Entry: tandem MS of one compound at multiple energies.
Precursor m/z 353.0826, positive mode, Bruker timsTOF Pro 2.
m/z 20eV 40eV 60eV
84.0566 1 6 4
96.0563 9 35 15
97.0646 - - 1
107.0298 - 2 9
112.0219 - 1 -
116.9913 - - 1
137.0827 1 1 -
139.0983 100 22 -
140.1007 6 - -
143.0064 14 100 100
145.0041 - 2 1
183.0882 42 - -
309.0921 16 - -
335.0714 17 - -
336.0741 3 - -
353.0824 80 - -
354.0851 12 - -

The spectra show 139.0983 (C6H11N4+) as the strongest signal at low energy, with 143.0064 (C7H5ClF+) taking its place at high energy.
Adduct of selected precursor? [M+H]+
Major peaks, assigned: 335.0714 C15H13ClFN4O2+; 309.0921 C14H15ClFN4O+; 183.0882 C7H11N4O2+; 143.0064 C7H5ClF+; 139.0983 C6H11N4+
Elemental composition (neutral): C15H14ClFN4O3
What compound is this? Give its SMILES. Cc1nnc2n1CC(C(=O)O)N(C(=O)Cc1c(F)cccc1Cl)C2
